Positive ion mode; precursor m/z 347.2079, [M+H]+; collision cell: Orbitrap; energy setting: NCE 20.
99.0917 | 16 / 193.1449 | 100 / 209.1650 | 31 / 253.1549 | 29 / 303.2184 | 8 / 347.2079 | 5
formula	C18H26N4O3
fragments	303.2184 C17H27N4O+, 253.1549 C13H21N2O3+, 209.1650 C12H21N2O+, 193.1449 C10H17N4+, 99.0917 C5H11N2+
neutral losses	CO2 (carbon dioxide) to 303.2184
groups	carboxylic acid, amide, tertiary amine, piperazine
smiles	O=C(O)C(C(=O)N1CCN(CCc2cnccn2)CC1)C1CCCC1
